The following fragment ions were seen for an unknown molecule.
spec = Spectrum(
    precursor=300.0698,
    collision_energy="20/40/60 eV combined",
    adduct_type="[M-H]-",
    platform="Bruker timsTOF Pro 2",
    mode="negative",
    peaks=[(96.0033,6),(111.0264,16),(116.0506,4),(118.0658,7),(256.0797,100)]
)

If [M-H]- is correct, the neutral compound is 300.0698 + 1.0073 = 301.0771 Da.
formula_candidates=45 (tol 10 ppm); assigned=C16H15NO3S; error=-0.6 ppm; rdbe=10
Can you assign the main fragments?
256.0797 C15H14NOS-, loss of carbon dioxide (CO2)
118.0658 C8H8N-, loss of C8H6O3S
116.0506 C8H6N-, loss of C8H8O3S
111.0264 C6H7S-, loss of C10H7NO3
96.0033 C5H4S-, loss of C11H10NO3
Result: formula C16H15NO3S, SMILES O=C(O)C1CN(C(=O)CCc2ccsc2)c2ccccc21
